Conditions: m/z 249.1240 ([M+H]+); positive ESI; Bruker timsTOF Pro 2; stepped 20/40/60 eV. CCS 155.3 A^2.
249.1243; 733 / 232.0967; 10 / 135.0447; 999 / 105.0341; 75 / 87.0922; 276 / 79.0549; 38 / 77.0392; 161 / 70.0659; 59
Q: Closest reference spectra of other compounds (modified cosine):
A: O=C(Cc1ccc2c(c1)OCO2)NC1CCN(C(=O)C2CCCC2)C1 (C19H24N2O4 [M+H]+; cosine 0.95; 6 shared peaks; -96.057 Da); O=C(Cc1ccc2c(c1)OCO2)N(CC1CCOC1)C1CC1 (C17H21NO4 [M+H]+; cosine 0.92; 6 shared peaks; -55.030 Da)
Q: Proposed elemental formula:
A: C13H16N2O3
Q: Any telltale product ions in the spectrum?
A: 135.0447 = methylenedioxybenzyl or methoxybenzoyl; 77.0392 = phenyl; 70.0659 = pyrrolinium (proline/pyrrolidine immonium)
Q: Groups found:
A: amide, primary amine, benzene ring, pyrrolidine
Q: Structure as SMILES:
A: NC1CCN(C(=O)Cc2ccc3c(c2)OCO3)C1
